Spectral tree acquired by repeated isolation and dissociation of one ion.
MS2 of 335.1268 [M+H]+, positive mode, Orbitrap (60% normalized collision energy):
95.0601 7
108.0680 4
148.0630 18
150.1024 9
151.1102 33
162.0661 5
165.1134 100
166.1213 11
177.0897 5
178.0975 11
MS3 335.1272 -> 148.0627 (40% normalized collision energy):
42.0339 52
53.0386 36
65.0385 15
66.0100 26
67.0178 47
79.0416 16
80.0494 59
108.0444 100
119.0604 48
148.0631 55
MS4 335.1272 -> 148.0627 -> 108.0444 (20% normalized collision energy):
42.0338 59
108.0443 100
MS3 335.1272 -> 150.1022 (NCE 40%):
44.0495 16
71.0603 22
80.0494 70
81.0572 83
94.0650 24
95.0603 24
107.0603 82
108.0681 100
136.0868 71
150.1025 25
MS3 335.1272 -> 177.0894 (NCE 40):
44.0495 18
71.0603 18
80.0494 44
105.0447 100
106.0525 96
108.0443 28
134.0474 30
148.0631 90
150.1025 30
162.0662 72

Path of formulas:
C16H20ClN4O2+ -(C8H8ClNO2)-> C8H12N3+
- Formula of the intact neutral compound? C16H19ClN4O2
- Predicted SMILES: c1(Cl)ccc(OCC(=O)NCc2cc(C)nc(N(C)C)n2)cc1
